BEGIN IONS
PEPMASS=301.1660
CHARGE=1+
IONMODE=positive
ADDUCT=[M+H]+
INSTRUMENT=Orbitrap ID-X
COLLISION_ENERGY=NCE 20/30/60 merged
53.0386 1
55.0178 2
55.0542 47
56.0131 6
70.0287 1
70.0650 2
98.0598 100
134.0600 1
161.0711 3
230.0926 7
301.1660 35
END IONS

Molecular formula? C16H20N4O2. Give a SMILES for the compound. O=C(N1CCCC1)N1CCN(c2nc3ccccc3o2)CC1.
